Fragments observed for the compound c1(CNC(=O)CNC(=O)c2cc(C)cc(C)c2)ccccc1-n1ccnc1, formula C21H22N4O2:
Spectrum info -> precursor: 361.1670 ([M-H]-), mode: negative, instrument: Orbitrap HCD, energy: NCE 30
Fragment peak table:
strong (over 30%)	67.0295 [C3H3N2-],148.0762 [C9H10NO-],361.1670 [C21H21N4O2-]
medium (5 to 30%)	41.9980 [CNO-],143.0607 [C9H7N2-],149.0603,162.0919 [C10H12NO-],188.0709 [C11H10NO2-],198.0668 [C11H8N3O-],255.0877 [C13H11N4O2-]
weak (up to 5%)	157.0768 [C10H9N2-]
